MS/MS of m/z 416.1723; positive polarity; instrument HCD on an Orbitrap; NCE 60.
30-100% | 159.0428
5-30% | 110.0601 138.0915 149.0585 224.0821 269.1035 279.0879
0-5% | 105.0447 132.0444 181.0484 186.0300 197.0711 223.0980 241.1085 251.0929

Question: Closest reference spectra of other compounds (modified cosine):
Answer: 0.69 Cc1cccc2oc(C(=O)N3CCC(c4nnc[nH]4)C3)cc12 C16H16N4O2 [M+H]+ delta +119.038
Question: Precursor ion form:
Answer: [M+H]+
Question: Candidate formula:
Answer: C23H21N5O3
Question: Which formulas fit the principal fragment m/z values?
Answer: 279.0879 C15H11N4O2+, 269.1035 C14H13N4O2+, 159.0428 C8H5N3O+
Question: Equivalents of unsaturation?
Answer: 16
Question: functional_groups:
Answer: amide; benzene ring; pyridine
Question: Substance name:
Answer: 3-{[(4-ETHOXYPHENYL)CARBAMOYL]METHYL}-N-PHENYL-[1,2,4]TRIAZOLO[4,3-A]PYRIDINE-6-CARBOXAMIDE
Question: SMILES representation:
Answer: CCOc1ccc(NC(=O)Cc2nnc3ccc(C(=O)Nc4ccccc4)cn23)cc1
